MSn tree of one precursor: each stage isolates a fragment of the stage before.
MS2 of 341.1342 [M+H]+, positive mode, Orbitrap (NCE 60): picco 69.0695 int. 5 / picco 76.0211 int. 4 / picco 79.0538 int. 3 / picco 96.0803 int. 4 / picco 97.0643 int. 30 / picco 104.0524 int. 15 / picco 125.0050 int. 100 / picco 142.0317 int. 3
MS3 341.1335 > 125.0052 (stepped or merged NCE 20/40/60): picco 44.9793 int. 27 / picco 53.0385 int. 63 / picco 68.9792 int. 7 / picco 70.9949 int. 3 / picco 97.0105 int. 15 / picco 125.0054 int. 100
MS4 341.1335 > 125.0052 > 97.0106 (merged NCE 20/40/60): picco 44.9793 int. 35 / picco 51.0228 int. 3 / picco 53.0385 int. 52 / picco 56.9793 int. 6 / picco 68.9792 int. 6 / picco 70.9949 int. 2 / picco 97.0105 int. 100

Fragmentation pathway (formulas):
C16H25N2O2S2+ -(C10H20N2OS)-> C6H5OS+ -(CO)-> C5H5S+
{"formula": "C16H24N2O2S2", "smiles": "Cc1csc(C(=O)NCC2(N3CCSCC3)CCOCC2)c1"}
